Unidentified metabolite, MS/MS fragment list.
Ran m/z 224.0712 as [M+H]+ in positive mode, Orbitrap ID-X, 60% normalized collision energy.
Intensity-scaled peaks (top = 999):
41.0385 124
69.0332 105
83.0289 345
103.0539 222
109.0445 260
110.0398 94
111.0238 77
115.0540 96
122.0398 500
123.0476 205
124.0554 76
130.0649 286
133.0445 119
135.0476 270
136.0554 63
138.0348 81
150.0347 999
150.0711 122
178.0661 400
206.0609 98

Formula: C11H10FNO3
Smiles: O=C(O)c1cc(N2CCCC2=O)ccc1F
